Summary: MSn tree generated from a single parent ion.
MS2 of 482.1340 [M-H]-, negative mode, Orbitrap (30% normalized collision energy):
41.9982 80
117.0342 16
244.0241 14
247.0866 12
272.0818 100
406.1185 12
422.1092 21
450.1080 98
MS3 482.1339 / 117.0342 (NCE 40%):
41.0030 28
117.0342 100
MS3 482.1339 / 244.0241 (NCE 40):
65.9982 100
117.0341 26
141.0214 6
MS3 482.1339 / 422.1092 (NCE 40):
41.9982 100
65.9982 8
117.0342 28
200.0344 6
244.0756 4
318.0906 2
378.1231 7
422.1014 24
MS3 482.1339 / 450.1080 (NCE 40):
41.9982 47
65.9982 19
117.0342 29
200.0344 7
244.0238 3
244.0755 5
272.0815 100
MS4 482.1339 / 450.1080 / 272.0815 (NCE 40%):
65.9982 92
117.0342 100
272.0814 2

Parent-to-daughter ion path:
C27H20N3O6-, minus C19H15N3O5 gives C8H5O-
C27H20N3O6-, minus CH4O gives C26H16N3O5-, minus C9H6O4 gives C17H10N3O-
1. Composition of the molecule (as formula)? C27H21N3O6
2. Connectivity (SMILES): COC(=O)c1ccc(C(=O)OC)c(NC(=O)c2c(-c3ccccc3)c(-c3ccccc3)n[nH]c2=O)c1
